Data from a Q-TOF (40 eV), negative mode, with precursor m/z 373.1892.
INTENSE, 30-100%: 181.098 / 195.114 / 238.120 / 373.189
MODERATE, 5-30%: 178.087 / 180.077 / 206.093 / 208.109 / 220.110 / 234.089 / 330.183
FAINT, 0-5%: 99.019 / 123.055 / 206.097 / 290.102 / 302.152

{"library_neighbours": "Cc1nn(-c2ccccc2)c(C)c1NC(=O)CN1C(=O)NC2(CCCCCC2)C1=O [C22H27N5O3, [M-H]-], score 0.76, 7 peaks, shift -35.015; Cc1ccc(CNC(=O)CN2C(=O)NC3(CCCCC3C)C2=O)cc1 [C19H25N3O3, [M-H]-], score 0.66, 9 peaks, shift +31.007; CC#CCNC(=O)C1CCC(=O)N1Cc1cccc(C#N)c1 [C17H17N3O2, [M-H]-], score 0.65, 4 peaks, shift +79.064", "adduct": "[M-H]-", "candidate_formulas": "C19H26N4O4 (+2.9 ppm), C14H32FN2O6P (-4.6 ppm), C15H30F3N2O3P (+5.0 ppm), C17H26N8S (-9.7 ppm); 61 CHNOPSFCl formulas within 10 ppm", "formula": "C19H26N4O4", "fragments": "238.120 C11H16N3O3-, 234.089 C11H12N3O3-, 195.114 C10H15N2O2-, 181.098 C9H13N2O2-, 180.077 C8H10N3O2-", "name": "N-[(2-ethoxypyridin-3-yl)methyl]-2-{6-methyl-2,4-dioxo-1,3-diazaspiro[4.5]decan-3-yl}acetamide", "smiles": "CCOc1ncccc1CNC(=O)CN1C(=O)NC2(CCCCC2C)C1=O"}
